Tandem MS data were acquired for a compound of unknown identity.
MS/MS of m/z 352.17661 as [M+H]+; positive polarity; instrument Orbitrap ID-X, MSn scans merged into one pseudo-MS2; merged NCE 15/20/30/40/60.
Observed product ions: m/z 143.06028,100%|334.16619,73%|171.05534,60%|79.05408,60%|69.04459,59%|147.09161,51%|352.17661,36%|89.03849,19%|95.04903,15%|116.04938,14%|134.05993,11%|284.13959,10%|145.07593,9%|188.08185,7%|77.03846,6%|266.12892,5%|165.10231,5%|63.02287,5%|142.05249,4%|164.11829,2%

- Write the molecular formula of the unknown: C19H21N5O2
- Any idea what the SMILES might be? c1(-c2ccn[nH]2)cccc(C(=O)NC2CC(Cn3cccn3)CC2O)c1
- Exam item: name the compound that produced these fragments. rac-N-[(1R,2R)-2-hydroxy-4-[(1H-pyrazol-1-yl)methyl]cyclopentyl]-3-(1H-pyrazol-3-yl)benzamide
